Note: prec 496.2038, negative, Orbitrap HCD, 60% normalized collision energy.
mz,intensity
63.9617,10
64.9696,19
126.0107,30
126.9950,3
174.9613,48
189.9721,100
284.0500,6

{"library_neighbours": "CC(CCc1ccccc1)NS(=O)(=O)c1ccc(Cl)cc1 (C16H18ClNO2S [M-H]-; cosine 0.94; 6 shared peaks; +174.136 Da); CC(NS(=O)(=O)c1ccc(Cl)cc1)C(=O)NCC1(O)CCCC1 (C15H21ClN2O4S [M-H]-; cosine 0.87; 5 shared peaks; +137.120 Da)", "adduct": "[M-H]-", "candidate_formulas": "C24H36ClN3O4S (-0.9 ppm), C19H39ClF2NO7P (-2.0 ppm), C27H29F2N3O4 (-3.1 ppm), C18H32FN5O10 (-4.5 ppm); 134 CHNOPSFCl formulas within 5 ppm", "formula": "C24H36ClN3O4S", "precursor_ion": "C24H35ClN3O4S-", "groups": "amide, sulfonamide, benzene ring, piperidine, aryl chloride", "smiles": "CC(C)C(NC(=O)C1CCC(CNS(=O)(=O)c2ccc(Cl)cc2)CC1)C(=O)N1CCCCC1"}
